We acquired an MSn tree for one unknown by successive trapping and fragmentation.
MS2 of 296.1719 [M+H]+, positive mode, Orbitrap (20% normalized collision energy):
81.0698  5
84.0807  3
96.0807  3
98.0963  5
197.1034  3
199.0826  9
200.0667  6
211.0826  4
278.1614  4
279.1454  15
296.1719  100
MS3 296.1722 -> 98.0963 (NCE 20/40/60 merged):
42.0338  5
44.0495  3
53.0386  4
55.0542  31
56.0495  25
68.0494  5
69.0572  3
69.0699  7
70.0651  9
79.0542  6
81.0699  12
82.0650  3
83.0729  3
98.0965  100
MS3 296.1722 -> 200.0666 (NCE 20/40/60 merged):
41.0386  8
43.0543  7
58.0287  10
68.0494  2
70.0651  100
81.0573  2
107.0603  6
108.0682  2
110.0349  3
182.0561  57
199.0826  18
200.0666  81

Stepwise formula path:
C13H22N5O3+ -(C7H10N4O3)-> C6H12N+
1. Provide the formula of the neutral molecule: C13H21N5O3
2. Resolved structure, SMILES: NCC1CC(C)N(C(=O)c2n[nH]c(CCC)c2[N+](=O)[O-])C1
